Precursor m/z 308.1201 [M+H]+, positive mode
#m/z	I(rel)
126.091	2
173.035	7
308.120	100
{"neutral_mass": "307.1132", "candidate_formulas": "C15H15F2N3O2 (-1.3 ppm), C10H21N5O2S2 (-2.7 ppm), C11H22N3O3PS (+2.8 ppm), C8H12F3N9O (+3.7 ppm); 21 CHNOPSFCl formulas within 5 ppm", "formula": "C15H15F2N3O2", "smiles": "O=C(c1ccc2c(=O)[nH]cnc2c1)N1CCC(C(F)F)CC1", "instrument": "Orbitrap ID-X", "collision_energy": "NCE 20"}
